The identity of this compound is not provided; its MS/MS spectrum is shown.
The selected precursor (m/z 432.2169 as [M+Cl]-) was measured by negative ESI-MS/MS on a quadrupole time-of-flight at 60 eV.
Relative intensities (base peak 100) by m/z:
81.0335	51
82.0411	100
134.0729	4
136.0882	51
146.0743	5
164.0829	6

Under [M+Cl]-, neutral M equals 432.2169 - 34.9694 = 397.2475 Da.
Of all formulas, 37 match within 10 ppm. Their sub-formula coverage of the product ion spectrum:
C22H31N5O2 -0.7 ppm, 100%
C17H32ClN9 +1.5 ppm, 100%
C21H35NO6 +2.7 ppm, 100%
C20H30F3N5 +5.5 ppm, 100%
C17H31N7O4 +9.4 ppm, 100%
Spectrum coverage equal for C22H31N5O2 and C17H32ClN9. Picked C22H31N5O2, -0.7 ppm, RDBE 10.
Explaining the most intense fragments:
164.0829 C8H10N3O-, loss of C14H21ClN2O
136.0882 C7H10N3-, loss of C15H21ClN2O2
134.0729 C7H8N3-, loss of C15H23ClN2O2
82.0411 C3H4N3-, loss of C19H27ClN2O2
81.0335 C5H5O-, loss of C17H26ClN5O
Assign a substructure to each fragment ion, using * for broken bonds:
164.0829 *Nc1ccnn1CC1CCOC1
82.0411 *Nc1ccnn1*
This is 1-[2-methyl-2-(1,2,3,4-tetrahydroisoquinolin-2-yl)propyl]-3-{1-[(oxolan-3-yl)methyl]-1H-pyrazol-5-yl}urea (C22H31N5O2): CC(C)(CNC(=O)Nc1ccnn1CC1CCOC1)N1CCc2ccccc2C1
